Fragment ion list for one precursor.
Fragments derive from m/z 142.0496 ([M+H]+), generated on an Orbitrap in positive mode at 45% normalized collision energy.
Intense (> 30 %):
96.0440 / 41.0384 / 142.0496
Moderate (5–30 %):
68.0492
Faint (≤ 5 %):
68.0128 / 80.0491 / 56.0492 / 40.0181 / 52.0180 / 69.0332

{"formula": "C6H7NO3", "smiles": "CCc1nc(C(=O)O)co1"}
